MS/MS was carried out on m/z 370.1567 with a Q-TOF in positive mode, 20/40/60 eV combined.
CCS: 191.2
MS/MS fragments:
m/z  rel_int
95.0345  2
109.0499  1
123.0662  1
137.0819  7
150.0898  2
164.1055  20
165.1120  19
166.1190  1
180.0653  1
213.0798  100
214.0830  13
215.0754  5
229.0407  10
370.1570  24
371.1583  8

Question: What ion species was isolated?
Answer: [M+Na]+
Question: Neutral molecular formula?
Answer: C18H25N3O2S
Question: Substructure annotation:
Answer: amide; benzene ring; pyrazole
Question: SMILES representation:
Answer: c1(CS(=O)C(C)C(=O)NC(C)(C)CC)ccc(-n2cccn2)cc1
